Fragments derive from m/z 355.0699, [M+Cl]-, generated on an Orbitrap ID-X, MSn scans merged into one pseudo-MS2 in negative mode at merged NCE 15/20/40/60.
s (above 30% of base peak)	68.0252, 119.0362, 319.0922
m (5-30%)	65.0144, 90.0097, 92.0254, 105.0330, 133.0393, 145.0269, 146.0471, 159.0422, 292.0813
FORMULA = C14H11F3N6
PRECURSOR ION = C14H11ClF3N6-
FRAGMENTS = 319.0922 C14H10F3N6-, 159.0422 C6H3N6-, 146.0471 C6H4N5-, 92.0254 C4H2N3-, 90.0097 C4N3-, 68.0252 C2H2N3-
GROUPS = benzene ring; pyrimidine; trifluoromethyl
SMILES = FC(F)(F)c1cccc(CNc2cc(-n3cncn3)ncn2)c1
